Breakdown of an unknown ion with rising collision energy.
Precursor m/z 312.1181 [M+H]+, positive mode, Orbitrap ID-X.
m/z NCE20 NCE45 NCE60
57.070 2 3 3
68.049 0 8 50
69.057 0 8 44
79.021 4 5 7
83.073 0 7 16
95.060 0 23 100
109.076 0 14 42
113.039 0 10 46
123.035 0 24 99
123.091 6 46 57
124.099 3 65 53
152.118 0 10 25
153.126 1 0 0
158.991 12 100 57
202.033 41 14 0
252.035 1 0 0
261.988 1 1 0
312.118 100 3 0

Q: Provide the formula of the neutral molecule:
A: C14H18FN3O2S
Q: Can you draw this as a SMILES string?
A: CCn1cc(CN(C)S(=O)(=O)c2ccc(F)cc2)c(C)n1
